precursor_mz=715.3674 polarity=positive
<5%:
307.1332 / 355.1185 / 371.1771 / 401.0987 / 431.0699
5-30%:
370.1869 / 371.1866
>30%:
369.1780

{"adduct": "[2M+Na]+", "formula": "C19H26N2O4", "fragments": "369.1780 C19H26N2NaO4+", "instrument": "Bruker timsTOF Pro 2", "collision_energy": "60 eV", "ccs": "258.3"}
